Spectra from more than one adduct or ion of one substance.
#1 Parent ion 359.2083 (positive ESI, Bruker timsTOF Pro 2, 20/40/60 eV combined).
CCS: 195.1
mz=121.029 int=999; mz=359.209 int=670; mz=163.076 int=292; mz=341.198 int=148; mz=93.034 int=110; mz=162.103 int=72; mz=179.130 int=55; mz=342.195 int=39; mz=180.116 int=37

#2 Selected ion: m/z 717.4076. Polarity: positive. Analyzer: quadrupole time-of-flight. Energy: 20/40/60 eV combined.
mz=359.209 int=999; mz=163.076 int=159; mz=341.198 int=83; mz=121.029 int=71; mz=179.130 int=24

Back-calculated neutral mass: 358.2010 from 359.2083 as [M+H]+, 358.2002 from 717.4076 as [2M+H]+.
Question: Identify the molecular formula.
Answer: C19H26N4O3
Question: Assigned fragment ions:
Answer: from the [2M+H]+ precursor, 359.209 C19H27N4O3+, 341.198 C19H25N4O2+, 163.076 C10H11O2+, 121.029 C7H5O2+
Question: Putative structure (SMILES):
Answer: CC(C)Oc1ccc(C(=O)NCC2CC(c3nncn3C)CC2O)cc1
